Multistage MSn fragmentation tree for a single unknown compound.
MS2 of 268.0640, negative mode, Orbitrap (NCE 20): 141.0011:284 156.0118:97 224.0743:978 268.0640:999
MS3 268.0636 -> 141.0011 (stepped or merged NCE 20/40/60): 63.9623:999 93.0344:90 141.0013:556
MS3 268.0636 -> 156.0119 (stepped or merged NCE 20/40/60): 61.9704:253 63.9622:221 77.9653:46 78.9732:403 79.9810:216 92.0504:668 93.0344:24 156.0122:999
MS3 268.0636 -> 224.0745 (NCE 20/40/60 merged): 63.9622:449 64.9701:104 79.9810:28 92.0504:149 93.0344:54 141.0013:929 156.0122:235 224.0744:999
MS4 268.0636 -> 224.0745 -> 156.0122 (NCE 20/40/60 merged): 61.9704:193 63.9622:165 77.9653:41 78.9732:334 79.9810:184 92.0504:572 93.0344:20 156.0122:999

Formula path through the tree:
C12H14NO4S- -(C6H9NO2)-> C6H5O2S-
C12H14NO4S- -(C6H8O2)-> C6H6NO2S-
C12H14NO4S- -(CO2)-> C11H14NO2S- -(C5H8)-> C6H6NO2S-
Adduct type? [M-H]-. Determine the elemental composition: C12H15NO4S. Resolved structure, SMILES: O=C(O)C1CCN(S(=O)(=O)c2ccccc2)CC1.
